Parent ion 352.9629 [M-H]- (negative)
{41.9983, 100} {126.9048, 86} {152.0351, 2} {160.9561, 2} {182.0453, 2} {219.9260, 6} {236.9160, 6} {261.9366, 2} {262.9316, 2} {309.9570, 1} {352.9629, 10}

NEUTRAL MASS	353.9713
FORMULA	C9H11IN2O5
FRAGMENTS	236.9160 C4H2IN2O2-; 126.9048 I-; 41.9983 CNO-
CLASS	Pyrimidine 2-deoxyribonucleosides
NAME	idoxuridine
SMILES	O=c1[nH]c(=O)n(C2CC(O)C(CO)O2)cc1I
INSTRUMENT	Orbitrap ID-X
COLLISION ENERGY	30% (normalized)
